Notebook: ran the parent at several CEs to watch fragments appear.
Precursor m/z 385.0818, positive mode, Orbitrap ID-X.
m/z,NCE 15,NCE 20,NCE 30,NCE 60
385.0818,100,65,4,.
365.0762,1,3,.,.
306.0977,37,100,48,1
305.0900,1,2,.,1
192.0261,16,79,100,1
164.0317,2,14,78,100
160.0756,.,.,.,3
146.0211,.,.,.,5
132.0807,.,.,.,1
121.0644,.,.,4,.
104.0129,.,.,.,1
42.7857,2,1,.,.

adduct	[M+H]+
fragments	306.0977 C16H13F3N2O+
formula	C17H15F3N2O3S
smiles	CS(=O)(=O)c1ccc2c(c1)N(C(=O)c1ccc(C(F)(F)F)cn1)CCC2
name	7-methanesulfonyl-1-[5-(trifluoromethyl)pyridine-2-carbonyl]-1,2,3,4-tetrahydroquinoline
